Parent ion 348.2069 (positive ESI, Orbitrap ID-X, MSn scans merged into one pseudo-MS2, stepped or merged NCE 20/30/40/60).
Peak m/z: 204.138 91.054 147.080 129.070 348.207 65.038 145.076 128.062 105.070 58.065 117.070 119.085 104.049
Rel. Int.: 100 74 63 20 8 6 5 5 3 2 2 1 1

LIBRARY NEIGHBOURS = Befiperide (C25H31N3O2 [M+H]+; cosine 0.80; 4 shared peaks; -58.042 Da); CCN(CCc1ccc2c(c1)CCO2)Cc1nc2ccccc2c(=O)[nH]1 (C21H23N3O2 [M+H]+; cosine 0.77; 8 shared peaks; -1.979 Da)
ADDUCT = [M+H]+
NEUTRAL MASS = 347.1998
CANDIDATE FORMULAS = C14H26F5N3O (+0.1 ppm), C22H25N3O (-0.4 ppm), C14H29N5O3S (+1.5 ppm); 13 CHNOPSFCl formulas within 5 ppm
FORMULA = C22H25N3O
PRECURSOR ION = C22H26N3O+
FRAGMENTS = 204.138 C13H18NO+, 147.080 C10H11O+, 91.054 C7H7+
DIAGNOSTIC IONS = 91.054 = benzyl/tropylium
SMILES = O=C(CCCc1ccccc1)NCCCn1ccnc1-c1ccccc1
